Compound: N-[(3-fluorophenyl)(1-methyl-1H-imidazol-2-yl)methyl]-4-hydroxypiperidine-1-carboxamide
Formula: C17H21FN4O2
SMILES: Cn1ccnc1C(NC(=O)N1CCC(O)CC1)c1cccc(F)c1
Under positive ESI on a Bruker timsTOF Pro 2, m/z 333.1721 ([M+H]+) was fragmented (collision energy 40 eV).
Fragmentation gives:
major [>30%]: 189.0827. moderate [5-30%]: 148.0560 232.0882. minor [<5%]: 102.0914 188.0743.
